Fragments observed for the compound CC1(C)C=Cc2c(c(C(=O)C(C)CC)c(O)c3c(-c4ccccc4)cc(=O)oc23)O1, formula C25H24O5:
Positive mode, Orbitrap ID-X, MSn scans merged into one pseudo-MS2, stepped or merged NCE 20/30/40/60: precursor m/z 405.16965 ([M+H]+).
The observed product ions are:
<masses>43.01776 105.03325 115.05407 171.04394 261.09092 289.08615 289.12278 303.10181 315.10173 317.11726 317.15380 321.11226 333.11213 343.09633 345.11145 345.14851 359.16400 369.14788 387.15925 405.16999</masses>
<heights>3 6 3 4 4 3 3 3 3 16 4 6 4 7 11 38 14 3 84 100</heights>
<label>"C2H3O+" "C7H5O+" "" "" "C18H13O2+" "C19H13O3+" "C20H17O2+" "C20H15O3+" "C21H15O3+" "C21H17O3+" "C22H21O2+" "C20H17O4+" "C21H17O4+" "C22H15O4+" "C22H17O4+" "C23H21O3+" "C24H23O3+" "C25H21O3+" "C25H23O4+" "C25H25O5+"</label>
